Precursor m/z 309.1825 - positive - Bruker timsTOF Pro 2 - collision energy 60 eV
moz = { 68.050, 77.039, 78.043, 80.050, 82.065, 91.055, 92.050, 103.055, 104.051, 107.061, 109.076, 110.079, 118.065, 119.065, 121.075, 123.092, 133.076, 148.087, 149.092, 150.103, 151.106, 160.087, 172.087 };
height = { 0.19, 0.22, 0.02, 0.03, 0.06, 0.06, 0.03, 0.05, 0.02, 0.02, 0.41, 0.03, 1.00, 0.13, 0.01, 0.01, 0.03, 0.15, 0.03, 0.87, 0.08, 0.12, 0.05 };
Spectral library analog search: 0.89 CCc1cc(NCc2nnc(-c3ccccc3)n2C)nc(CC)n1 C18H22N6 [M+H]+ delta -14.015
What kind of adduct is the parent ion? [M+H]+
Candidate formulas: C15H29ClO4 (-0.7 ppm), C17H20N6 (+0.9 ppm), C10H25N6O3P (+8.6 ppm); 22 CHNOPSFCl formulas within 10 ppm
Provide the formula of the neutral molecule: C17H20N6
Label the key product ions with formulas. 172.087 C10H10N3+; 160.087 C9H10N3+; 150.103 C8H12N3+; 148.087 C8H10N3+; 109.076 C6H9N2+; 92.050 C6H6N+; 77.039 C6H5+
Detected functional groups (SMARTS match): benzene ring; pyrimidine
Structure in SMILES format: n1c(C)nc(NCc2nnc(-c3ccccc3)n2C)c(C)c1C
What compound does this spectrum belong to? 2,5,6-trimethyl-N-[(4-methyl-5-phenyl-4H-1,2,4-triazol-3-yl)methyl]pyrimidin-4-amine
